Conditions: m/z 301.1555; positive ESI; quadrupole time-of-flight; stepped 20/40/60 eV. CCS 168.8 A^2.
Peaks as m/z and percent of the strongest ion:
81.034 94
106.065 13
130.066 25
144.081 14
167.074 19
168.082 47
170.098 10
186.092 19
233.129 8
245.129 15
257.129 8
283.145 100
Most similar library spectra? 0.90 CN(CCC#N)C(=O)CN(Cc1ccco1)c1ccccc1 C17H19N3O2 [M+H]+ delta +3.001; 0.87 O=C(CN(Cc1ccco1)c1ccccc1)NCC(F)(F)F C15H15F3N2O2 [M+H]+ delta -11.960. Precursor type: [M+H]+. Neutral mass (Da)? 300.1474. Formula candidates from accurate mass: C10H26ClN4O2P (+0.1 ppm), C17H20N2O3 (+2.8 ppm), C13H24F3O2P (+5.4 ppm), C17H20F4 (-6.3 ppm), C10H17FN8O2 (+7.9 ppm); 31 CHNOPSFCl formulas within 10 ppm. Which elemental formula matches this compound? C17H20N2O3. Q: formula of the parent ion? C17H21N2O3+. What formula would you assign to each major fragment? 283.145 C17H19N2O2+, 168.082 C12H10N+, 81.034 C5H5O+. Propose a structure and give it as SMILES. O=C(CN(Cc1ccco1)c1ccccc1)N1CCOCC1.
